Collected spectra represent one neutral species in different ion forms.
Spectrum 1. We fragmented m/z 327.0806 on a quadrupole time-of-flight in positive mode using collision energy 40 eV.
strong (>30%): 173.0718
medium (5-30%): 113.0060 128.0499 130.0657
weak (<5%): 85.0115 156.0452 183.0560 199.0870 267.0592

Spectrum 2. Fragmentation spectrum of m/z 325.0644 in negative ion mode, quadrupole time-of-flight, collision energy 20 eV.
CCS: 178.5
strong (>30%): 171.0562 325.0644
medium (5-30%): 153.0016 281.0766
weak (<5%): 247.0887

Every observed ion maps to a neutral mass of 326.0733 from 327.0806 as [M+H]+; 326.0717 from 325.0644 as [M-H]-.
Q: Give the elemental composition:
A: C17H14N2O3S
Q: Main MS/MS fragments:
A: from the [M-H]- precursor, 281.0766 C16H13N2OS-, 171.0562 C10H7N2O-, 153.0016 C7H5O2S-
Q: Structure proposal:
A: O=C(O)CC(NC(=O)c1cncc2ccccc12)c1cccs1
